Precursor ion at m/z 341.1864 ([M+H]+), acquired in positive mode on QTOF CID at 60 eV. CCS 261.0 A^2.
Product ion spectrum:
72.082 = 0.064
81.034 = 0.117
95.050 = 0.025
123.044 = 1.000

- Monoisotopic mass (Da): 340.1787
- Which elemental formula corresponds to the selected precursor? C20H25N2O3+
- Annotate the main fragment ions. 123.044 C7H7O2+; 81.034 C5H5O+; 72.082 C4H10N+
- Peak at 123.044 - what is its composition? C7H7O2+
- From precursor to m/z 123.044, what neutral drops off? C13H18N2O
- Predicted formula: C20H24N2O3
- Ring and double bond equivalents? 10
- Which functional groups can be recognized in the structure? amide; benzene ring; pyrrolidine; furan
- Deduced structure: Cc1cc(C(=O)NC(Cc2ccccc2)C(=O)N2CCCC2)c(C)o1
